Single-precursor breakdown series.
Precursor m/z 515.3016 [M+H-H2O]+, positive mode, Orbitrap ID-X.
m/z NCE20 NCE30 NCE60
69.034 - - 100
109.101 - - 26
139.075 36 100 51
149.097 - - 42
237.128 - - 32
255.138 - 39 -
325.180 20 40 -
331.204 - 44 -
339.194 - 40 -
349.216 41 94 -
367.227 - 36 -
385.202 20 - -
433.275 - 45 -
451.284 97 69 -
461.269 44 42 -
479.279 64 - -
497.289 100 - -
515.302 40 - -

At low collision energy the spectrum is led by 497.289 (C30H41O6+); at high energy, 69.034 (C4H5O+) takes over.
1. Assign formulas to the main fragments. 497.289 C30H41O6+, 479.279 C30H39O5+, 461.269 C30H37O4+, 451.284 C29H39O4+, 433.275 C29H37O3+, 385.202 C23H29O5+, 367.227 C24H31O3+, 349.216 C24H29O2+
2. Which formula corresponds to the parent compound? C30H44O8
3. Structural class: Lipids and lipid-like molecules / Prenol lipids
4. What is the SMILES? CC(CC(=O)CC(C)C1CC(=O)C2(C)C3=C(C(=O)C(O)C12C)C1(C)CCC(O)C(C)(C)C1CC3O)C(=O)O
5. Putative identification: Ganoderic Acid G
